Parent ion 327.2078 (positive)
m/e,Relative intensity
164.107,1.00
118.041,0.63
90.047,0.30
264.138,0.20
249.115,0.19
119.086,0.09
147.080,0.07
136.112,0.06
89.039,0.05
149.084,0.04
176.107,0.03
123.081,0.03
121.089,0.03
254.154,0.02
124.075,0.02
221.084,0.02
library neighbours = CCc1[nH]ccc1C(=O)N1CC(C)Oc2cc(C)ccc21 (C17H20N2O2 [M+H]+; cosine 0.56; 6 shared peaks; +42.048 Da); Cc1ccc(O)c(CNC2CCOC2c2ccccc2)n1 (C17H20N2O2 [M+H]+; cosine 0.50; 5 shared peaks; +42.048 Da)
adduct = [M+H]+
neutral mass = 326.1994
formula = C20H26N2O2
fragments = 264.138 C18H18NO+, 249.115 C17H15NO+, 164.107 C10H14NO+, 147.080 C10H11O+, 136.112 C9H14N+, 119.086 C9H11+, 118.041 C8H6O+, 90.047 C7H6+
smiles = CN(C)Cc1ccc(C(=O)Nc2cc(C(C)(C)C)ccc2O)cc1
instrument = Bruker timsTOF Pro 2
collision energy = 40 eV
ccs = 200.8
